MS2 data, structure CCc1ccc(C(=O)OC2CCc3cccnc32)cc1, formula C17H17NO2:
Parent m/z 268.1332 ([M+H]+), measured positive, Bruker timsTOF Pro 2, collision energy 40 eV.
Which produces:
#mass,RelativeIntensity
91.0546,16
117.0579,16
118.0656,100
Ion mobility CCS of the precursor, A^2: 165.3
